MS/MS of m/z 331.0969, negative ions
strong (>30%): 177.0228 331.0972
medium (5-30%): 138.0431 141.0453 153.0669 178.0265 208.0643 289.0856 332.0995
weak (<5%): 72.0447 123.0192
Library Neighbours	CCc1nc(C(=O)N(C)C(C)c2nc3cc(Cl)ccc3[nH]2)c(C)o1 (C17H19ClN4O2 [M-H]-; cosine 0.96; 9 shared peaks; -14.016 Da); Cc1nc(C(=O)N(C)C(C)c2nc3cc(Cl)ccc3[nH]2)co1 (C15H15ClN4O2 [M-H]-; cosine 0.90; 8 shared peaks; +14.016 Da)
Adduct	[M-H]-
Candidate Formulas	C16H17ClN4O2 (+0.5 ppm), C12H25ClO6S (-5.6 ppm), C11H14F6N4O (-9.0 ppm); 81 CHNOPSFCl formulas within 10 ppm
Formula	C16H17ClN4O2
Fragments	208.0643 C10H11ClN3-, 177.0228 C9H6ClN2-, 141.0453 C9H5N2-
Rdbe	10
Groups	amide; benzene ring; imidazole; aryl chloride
Smiles	Cc1nc(C(=O)N(C)C(C)c2nc3cc(Cl)ccc3[nH]2)c(C)o1
Instrument	Bruker timsTOF Pro 2
Collision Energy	20/40/60 eV combined
Ccs	192.7
